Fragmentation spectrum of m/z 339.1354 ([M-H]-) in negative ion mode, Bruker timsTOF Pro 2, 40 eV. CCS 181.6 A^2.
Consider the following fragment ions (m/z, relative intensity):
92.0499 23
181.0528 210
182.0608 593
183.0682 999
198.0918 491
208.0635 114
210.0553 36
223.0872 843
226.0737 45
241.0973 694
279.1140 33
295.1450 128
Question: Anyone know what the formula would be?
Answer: C19H20N2O4
Question: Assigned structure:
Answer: COc1cccc(Nc2ccccc2C(=O)N2CCC(C(=O)O)C2)c1
